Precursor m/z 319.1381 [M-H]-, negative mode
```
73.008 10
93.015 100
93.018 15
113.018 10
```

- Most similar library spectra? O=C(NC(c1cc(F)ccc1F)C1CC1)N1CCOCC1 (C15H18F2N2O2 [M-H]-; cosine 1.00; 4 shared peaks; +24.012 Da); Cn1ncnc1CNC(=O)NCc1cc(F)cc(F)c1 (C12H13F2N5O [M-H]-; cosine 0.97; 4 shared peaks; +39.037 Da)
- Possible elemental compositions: C11H16N10O2 (-1.2 ppm), C16H18F2N4O (+1.6 ppm), C19H17FN4 (+5.2 ppm), C14H24O8 (-5.4 ppm); 37 CHNOPSFCl formulas within 10 ppm
- Formula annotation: C16H18F2N4O
- Fragmentation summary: 93.015 C6H2F-; 73.008 C6H-
- Functional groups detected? amide; benzene ring; aryl fluoride
- Candidate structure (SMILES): CC(C)C(NC(=O)c1cc(F)ccc1F)c1nnc2n1CCC2
- Which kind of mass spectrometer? Bruker timsTOF Pro 2
- Energy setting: 60 eV
- Collision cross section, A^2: 174.7
